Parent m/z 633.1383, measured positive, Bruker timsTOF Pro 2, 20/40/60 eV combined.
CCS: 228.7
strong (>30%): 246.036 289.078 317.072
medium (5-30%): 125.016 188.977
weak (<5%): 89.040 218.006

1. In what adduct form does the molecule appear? [2M+H]+
2. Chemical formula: C13H17ClN2O3S
3. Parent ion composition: C26H35Cl2N4O6S2+
4. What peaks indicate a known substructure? 125.016 = chlorobenzyl
5. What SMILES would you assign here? Cc1cccc(Cl)c1S(=O)(=O)N1CCCNC(=O)C1C
